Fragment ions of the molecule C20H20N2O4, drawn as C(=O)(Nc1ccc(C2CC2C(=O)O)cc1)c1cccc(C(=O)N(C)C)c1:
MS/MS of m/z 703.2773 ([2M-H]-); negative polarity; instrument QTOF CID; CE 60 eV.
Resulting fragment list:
strong (>30%): 305.1304 [C19H17N2O2-] 307.1461 [C19H19N2O2-] 351.1365 [C20H19N2O4-]
medium (5-30%): 148.0773 [C9H10NO-] 279.1159 [C17H15N2O2-] 281.1296 [C17H17N2O2-]
weak (<5%): 202.0514 [C11H8NO3-] 279.1513 [C18H19N2O-]
Collision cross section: 260.2
